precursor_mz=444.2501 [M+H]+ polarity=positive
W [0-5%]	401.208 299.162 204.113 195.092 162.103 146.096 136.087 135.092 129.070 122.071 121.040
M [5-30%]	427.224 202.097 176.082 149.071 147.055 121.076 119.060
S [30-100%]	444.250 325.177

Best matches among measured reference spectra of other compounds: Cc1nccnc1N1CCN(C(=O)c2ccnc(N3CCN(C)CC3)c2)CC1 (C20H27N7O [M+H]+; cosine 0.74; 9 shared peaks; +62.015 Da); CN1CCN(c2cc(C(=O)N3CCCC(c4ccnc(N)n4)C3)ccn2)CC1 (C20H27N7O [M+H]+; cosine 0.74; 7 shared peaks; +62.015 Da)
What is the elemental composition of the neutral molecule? C25H29N7O
What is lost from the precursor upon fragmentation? H3N (ammonia) to 427.224
Structure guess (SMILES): O=C(c1ccnc(N2CCNC(c3ccccc3)C2)c1)N1CCCN(c2ncccn2)CC1
What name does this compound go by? 1-[2-(3-PHENYLPIPERAZIN-1-YL)PYRIDINE-4-CARBONYL]-4-(PYRIMIDIN-2-YL)-1,4-DIAZEPANE
Instrument: Orbitrap ID-X
Which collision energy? NCE 20/45/60 merged
